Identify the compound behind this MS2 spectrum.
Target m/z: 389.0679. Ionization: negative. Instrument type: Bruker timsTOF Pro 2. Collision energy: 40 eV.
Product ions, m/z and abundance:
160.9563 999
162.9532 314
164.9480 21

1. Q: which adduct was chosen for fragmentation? [M+HCOO]-
2. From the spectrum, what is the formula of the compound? C15H18Cl2N2O3
3. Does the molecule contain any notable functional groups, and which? amide, lactam, benzene ring, aryl chloride
4. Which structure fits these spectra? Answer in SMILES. CN1CC(NC(=O)CCOc2cc(Cl)cc(Cl)c2)CCC1=O
5. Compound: 3-(3,5-dichlorophenoxy)-N-(1-methyl-6-oxopiperidin-3-yl)propanamide
